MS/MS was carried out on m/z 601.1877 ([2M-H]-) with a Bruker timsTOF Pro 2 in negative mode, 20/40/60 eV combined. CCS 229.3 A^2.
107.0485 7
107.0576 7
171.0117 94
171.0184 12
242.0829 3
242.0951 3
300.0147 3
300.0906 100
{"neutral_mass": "301.0984", "formula": "C13H19NO5S", "fragments": "300.0906 C13H18NO5S-; 171.0117 C7H7O3S-; 107.0485 C7H7O-", "smiles": "c1cc(S(=O)(=O)N(CC(=O)O)CC(C)C)ccc1OC"}
